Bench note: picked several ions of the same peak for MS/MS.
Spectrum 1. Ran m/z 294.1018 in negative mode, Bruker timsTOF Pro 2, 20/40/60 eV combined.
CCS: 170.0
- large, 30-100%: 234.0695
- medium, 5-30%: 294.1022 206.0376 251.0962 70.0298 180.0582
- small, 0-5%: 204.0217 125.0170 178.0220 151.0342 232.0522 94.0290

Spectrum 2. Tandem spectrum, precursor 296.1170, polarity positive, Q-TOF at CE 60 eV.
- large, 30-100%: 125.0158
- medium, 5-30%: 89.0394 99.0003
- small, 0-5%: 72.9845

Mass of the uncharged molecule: 295.1091 from 294.1018 as [M-H]-; 295.1097 from 296.1170 as [M+H]+.
Proposed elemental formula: C14H18ClN3O2. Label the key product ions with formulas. from the [M-H]- precursor, 251.0962 C13H16ClN2O-, 234.0695 C13H13ClNO-, 206.0376 C11H9ClNO-, 180.0582 C10H11ClN-, 70.0298 C3H4NO-. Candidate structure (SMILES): NC(=O)NC(=O)CCN(Cc1ccc(Cl)cc1)C1CC1. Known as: (3-{[(4-chlorophenyl)methyl](cyclopropyl)amino}propanoyl)urea.
